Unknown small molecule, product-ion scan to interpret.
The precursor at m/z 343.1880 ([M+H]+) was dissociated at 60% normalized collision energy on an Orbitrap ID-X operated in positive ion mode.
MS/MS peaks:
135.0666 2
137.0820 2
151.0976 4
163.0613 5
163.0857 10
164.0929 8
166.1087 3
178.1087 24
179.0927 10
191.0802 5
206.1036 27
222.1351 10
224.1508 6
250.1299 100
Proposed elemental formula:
C17H22N6O2
What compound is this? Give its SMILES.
CN(C)c1nc(N2CCOCC2)ncc1NC(=O)Nc1ccccc1
